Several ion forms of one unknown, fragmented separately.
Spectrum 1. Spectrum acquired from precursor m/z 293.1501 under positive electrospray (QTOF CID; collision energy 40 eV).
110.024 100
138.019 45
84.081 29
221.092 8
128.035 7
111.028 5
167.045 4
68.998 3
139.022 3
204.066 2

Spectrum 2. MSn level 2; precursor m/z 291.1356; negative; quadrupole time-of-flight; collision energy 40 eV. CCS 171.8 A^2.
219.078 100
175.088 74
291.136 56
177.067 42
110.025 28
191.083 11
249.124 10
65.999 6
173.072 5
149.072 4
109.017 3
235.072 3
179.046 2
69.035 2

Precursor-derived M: 292.1428 from 293.1501 as [M+H]+, 292.1429 from 291.1356 as [M-H]-.
Determine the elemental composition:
C15H20N2O4
What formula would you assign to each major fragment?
from the [M-H]- precursor, 219.078 C11H11N2O3-, 191.083 C10H11N2O2-, 177.067 C9H9N2O2-, 175.088 C10H11N2O-, 110.025 C5H4NO2-
Resolved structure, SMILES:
O=C(c1cc(O)cc(O)n1)N1CCCC(OCC2CC2)C1
